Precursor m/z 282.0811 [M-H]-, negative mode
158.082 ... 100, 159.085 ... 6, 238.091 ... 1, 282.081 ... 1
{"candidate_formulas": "C11H11F2N5O2 (+1.0 ppm), C13H17NO4S (+1.9 ppm), C8H12F3N5O3 (-3.0 ppm), C10H15F2NO6 (+5.8 ppm), C13H18ClN3S (-9.3 ppm); 27 CHNOPSFCl formulas within 10 ppm", "formula": "C13H17NO4S", "smiles": "O=C(O)CN(C(=O)Cc1cccs1)C1CCOCC1", "name": "2-[N-(oxan-4-yl)-2-(thiophen-2-yl)acetamido]acetic acid", "instrument": "Bruker timsTOF Pro 2", "collision_energy": "stepped 20/40/60 eV", "ccs": "169.1"}
